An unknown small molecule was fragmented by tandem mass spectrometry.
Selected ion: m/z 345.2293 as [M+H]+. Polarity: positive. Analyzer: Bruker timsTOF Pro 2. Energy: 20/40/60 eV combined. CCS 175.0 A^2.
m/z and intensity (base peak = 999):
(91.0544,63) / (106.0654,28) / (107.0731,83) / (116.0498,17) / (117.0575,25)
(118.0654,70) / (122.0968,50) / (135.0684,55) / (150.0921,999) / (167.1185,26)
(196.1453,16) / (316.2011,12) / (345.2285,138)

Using [M+H]+, the arithmetic 345.2293 - 1.0073 gives 344.2220 Da for M.
Within 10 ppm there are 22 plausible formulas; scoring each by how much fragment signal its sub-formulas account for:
C16H29FN4O3 -1.0 ppm, 93%
C19H28N4O2 +2.3 ppm, 99%
C12H25FN10O +6.8 ppm, 99%
C16H32N4O2S -7.5 ppm, 91%
Parsimony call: C19H28N4O2 (+2.3 ppm, RDBE 8) beats C12H25FN10O, which covers the fragments equally but needs more heteroatom kinds.
Product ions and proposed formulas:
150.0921 C9H12NO+, loss of C10H17N3O
122.0968 C8H12N+, loss of C11H17N3O2
118.0654 C8H8N+, loss of C11H21N3O2
107.0731 C7H9N+, loss of C12H20N3O2
91.0544 C7H7+, loss of C12H22N4O2
Which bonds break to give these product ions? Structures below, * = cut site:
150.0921 *Cc1c(C)cc(OC)nc1C
122.0968 *Cc1c(C)cc(*)nc1C
118.0654 *Cc1c(C)cc(*)nc1C
107.0731 *c1cc(C)c(*)c(C)n1
What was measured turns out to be COc1cc(C)c(CNCC2CCCOC2c2ccnn2C)c(C)n1, i.e. C19H28N4O2.
